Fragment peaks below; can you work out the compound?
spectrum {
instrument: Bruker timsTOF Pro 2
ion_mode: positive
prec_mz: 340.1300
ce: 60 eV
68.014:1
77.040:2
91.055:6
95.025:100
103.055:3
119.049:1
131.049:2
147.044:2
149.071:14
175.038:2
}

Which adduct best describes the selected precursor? [M+H]+. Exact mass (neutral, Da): 339.1219. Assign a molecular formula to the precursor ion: C18H18N3O4+. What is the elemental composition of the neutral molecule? C18H17N3O4. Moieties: carboxylic acid, amide, benzene ring, furan, pyrazole. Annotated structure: O=C(NCc1c(C(=O)O)oc2ccccc12)c1cnn(C2CCC2)c1.
